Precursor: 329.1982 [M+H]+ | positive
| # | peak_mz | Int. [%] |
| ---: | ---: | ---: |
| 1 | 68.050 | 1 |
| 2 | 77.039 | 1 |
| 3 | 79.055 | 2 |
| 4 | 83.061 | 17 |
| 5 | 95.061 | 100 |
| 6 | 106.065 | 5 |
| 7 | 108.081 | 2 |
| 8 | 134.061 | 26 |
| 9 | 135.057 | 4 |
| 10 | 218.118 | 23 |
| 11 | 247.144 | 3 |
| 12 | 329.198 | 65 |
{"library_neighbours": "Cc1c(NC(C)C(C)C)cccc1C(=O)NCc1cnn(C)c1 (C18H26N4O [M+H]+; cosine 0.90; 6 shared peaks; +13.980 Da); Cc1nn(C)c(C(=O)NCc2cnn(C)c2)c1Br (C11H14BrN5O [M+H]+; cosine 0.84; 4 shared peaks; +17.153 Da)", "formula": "C18H24N4O2", "fragments": "218.118 C13H16NO2+, 134.061 C8H8NO+, 106.065 C7H8N+, 95.061 C5H7N2+, 83.061 C4H7N2+", "groups": "amide, benzene ring, pyrazole", "smiles": "Cc1cc(C(=O)NCc2ccnn2C)ccc1NC(=O)CC(C)C", "name": "3-methyl-N-[(1-methyl-1H-pyrazol-5-yl)methyl]-4-(3-methylbutanamido)benzamide", "instrument": "Bruker timsTOF Pro 2", "collision_energy": "20/40/60 eV combined", "ccs": "192.0"}
